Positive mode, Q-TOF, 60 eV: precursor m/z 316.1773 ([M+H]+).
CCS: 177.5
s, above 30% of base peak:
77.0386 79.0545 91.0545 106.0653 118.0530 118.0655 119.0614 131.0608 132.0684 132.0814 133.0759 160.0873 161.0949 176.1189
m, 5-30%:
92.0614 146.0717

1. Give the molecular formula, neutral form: C16H21N5O2
2. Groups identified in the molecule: amide, aniline nitrogen, pyrrolidine
3. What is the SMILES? Cc1nc(C)c(C(=O)N2CCCC2c2ccc(N(C)C)nn2)o1
